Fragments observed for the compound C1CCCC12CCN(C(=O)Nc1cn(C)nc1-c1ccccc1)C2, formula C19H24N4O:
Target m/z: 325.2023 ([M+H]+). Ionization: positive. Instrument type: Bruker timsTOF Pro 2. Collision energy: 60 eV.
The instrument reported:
moderate [5 to 30%]: 104.0502 [C7H6N+] / 131.0623 / 132.0450 / 145.0765 [C9H9N2+] / 155.0612 [C10H7N2+]
major [over 30%]: 167.0486 / 182.0717 [C11H8N3+] / 200.0825 [C11H10N3O+]
Collision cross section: 187.9
